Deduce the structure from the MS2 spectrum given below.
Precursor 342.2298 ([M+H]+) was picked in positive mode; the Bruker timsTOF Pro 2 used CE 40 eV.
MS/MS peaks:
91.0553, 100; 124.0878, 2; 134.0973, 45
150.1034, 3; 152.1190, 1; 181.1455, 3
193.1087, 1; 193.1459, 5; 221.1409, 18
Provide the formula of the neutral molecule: C19H27N5O. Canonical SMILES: CCn1cnnc1C1CCCN(C(=O)CN(C)Cc2ccccc2)C1. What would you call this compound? 2-[benzyl(methyl)amino]-1-[3-(4-ethyl-4H-1,2,4-triazol-3-yl)piperidin-1-yl]ethan-1-one.
